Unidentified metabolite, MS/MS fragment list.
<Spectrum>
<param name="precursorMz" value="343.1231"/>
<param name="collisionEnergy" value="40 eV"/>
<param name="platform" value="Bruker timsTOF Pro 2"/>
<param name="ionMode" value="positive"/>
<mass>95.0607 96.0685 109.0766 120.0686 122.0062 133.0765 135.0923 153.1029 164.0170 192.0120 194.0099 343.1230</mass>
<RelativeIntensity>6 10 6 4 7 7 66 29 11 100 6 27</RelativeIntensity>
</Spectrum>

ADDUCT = [M+H]+
FORMULA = C17H18N4O2S
SMILES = Cc1cn2c(n1)CCC(NC(=O)c1ccc3c(c1)NC(=O)CS3)C2
NAME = N-{2-methyl-5H,6H,7H,8H-imidazo[1,2-a]pyridin-6-yl}-3-oxo-3,4-dihydro-2H-1,4-benzothiazine-6-carboxamide
